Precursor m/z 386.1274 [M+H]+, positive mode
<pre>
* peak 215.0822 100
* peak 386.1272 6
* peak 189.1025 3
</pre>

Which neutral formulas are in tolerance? C20H20ClN3O3 (+2.1 ppm), C12H24ClF4N3O2S (-3.3 ppm), C12H17FN9O3P (+6.6 ppm); 121 CHNOPSFCl formulas within 10 ppm
Which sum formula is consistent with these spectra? C20H20ClN3O3
Which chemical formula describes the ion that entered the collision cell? C20H21ClN3O3+
From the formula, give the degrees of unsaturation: 12
Structure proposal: COc1ccccc1-c1nn(C)cc1C(=O)NCCOc1ccc(Cl)cc1
Which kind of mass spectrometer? Bruker timsTOF Pro 2
Which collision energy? 20 eV
CCS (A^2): 194.3
